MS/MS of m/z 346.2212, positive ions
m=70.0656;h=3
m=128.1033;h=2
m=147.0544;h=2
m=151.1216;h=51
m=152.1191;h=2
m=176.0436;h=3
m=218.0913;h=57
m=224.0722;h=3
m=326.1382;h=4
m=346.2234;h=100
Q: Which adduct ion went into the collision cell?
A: [M+Na]+
Q: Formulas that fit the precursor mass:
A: C16H29N5O2 (-0.5 ppm), C15H33NO6 (+3.7 ppm), C15H34ClN3O2 (-6.1 ppm); 8 CHNOPSFCl formulas within 10 ppm
Q: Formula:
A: C16H29N5O2
Q: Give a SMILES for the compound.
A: CCN1CCCN(C(=O)NCCCc2nc(C(C)C)no2)CC1
Q: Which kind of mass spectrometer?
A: Bruker timsTOF Pro 2
Q: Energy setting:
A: stepped 20/40/60 eV
Q: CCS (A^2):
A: 180.1
